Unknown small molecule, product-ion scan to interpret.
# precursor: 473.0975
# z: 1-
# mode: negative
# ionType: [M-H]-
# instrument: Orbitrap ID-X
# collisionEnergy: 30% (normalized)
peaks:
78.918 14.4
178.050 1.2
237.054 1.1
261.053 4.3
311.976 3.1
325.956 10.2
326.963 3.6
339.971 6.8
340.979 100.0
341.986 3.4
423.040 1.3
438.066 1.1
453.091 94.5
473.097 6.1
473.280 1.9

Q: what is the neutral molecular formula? C22H24BrFN4O2. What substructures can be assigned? methoxy; tertiary amine; aniline nitrogen; benzene ring; piperidine; pyrimidine; aryl fluoride. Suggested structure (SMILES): COc1cc2c(Nc3ccc(Br)cc3F)ncnc2cc1OCC1CCN(C)CC1. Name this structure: Vandetanib.
